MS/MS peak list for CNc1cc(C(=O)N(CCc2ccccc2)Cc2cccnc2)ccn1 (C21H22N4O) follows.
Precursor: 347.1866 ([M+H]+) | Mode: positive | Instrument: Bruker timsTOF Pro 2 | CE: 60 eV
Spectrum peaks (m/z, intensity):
77.039:4[C6H5+] 78.035:4[C5H4N+] 79.055:4[C6H7+] 80.050:32[C5H6N+] 92.051:11[C6H6N+] 93.045:5[C5H5N2+] 93.058:26[C6H7N+] 94.053:3[C5H6N2+] 94.066:19[C6H8N+] 103.055:5[C8H7+] 105.071:13[C8H9+] 107.061:31[C6H7N2+] 108.069:100[C6H8N2+] 119.061:8[C7H7N2+] 120.069:4[C7H8N2+] 121.077:3[C7H9N2+] 134.072:3[C7H8N3+] 135.056:5[C7H7N2O+] 137.071:2[C7H9N2O+] 164.083:24[C8H10N3O+]
